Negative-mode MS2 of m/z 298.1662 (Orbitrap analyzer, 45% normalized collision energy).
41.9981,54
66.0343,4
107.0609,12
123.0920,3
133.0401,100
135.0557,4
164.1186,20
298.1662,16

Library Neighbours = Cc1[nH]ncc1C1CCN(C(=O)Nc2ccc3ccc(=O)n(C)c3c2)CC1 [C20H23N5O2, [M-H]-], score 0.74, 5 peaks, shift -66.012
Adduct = [M-H]-
Formula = C16H21N5O
Fragments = 164.1186 C9H14N3-, 135.0557 C7H7N2O-, 133.0401 C7H5N2O-, 107.0609 C6H7N2-, 41.9981 CNO-
Groups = urea, pyridine, pyrrolidine, pyrazole
Smiles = Cc1cc(NC(=O)N2CCC(Cc3cnn(C)c3)C2)ccn1
